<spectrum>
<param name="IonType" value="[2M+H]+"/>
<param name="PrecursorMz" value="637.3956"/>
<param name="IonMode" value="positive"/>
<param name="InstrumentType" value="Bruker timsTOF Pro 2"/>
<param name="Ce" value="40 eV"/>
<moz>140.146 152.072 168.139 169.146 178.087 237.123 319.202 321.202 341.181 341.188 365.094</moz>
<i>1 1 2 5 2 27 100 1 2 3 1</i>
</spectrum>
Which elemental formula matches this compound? C18H26N2O3
Fragmentation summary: 319.202 C18H27N2O3+, 237.123 C12H17N2O3+
Propose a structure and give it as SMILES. CNC(=O)c1ccc(OC(C)C(=O)N(C)C2CCCCC2)cc1
